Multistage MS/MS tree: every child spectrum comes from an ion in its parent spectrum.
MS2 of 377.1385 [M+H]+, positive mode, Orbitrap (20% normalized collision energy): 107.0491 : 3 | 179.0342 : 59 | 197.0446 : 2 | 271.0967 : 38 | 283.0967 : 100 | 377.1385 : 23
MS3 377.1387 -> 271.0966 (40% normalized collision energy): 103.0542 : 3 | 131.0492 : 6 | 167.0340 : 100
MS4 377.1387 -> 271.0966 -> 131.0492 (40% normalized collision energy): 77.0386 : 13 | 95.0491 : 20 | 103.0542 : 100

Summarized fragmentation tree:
C23H21O5+ -(C7H6O)-> C16H15O4+ -(C7H8O3)-> C9H7O+
- What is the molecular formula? C23H20O5
- So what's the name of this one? 2',4'-dihydroxy-3'-(2-hydroxy benzyl)-6'-methoxy chalcone
- Deduced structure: COc1cc(O)c(Cc2ccccc2O)c(O)c1C(=O)C=Cc1ccccc1
